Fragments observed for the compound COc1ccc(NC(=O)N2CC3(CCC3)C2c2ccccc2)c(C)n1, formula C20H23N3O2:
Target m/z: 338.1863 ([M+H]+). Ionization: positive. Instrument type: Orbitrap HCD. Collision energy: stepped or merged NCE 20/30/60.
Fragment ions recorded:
* 105.045:52 C6H5N2+
* 122.047:59 C6H6N2O+
* 150.042:401 C7H6N2O2+
* 151.050:128 C7H7N2O2+
* 165.066:999 C8H9N2O2+
* 338.186:146 C20H24N3O2+
